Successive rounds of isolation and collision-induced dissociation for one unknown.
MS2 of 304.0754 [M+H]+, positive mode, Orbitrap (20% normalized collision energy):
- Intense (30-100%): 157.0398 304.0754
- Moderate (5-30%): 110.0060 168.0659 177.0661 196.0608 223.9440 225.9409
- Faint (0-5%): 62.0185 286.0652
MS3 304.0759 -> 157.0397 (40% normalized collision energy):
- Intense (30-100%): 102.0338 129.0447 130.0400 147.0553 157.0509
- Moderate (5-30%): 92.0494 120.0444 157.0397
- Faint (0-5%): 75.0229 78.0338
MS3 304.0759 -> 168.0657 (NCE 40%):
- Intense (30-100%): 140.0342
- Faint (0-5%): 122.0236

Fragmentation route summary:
C14H14N3O3S+ -(C5H9NO2S)-> C9H5N2O+
1. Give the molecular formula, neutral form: C14H13N3O3S
2. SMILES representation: O=C(c1ccc2nccnc2c1)N1CC2CC1CS2(=O)=O
